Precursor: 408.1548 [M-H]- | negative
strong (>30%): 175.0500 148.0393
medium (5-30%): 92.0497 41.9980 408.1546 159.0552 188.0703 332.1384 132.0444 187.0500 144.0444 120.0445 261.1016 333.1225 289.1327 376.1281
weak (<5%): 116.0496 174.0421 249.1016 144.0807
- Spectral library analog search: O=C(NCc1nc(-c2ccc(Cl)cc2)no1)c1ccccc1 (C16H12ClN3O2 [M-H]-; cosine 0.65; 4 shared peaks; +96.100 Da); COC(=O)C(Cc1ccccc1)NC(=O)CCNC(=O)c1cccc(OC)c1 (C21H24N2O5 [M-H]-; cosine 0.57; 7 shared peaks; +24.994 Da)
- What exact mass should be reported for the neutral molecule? 409.1638
- Empirical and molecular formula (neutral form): C22H23N3O5
- Ion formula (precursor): C22H22N3O5-
- Note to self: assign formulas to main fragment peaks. 175.0500 C9H7N2O2-, 148.0393 C8H6NO2-, 92.0497 C6H6N-
- Which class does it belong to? Carboxylic acids and derivatives / Amino acids, peptides, and analogues
- Write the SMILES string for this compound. COC(=O)C(Cc1ccccc1)NC(=O)CCC1NC(=O)c2ccccc2NC1=O
- Instrument: Orbitrap ID-X
- Which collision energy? NCE 20/30/60 merged
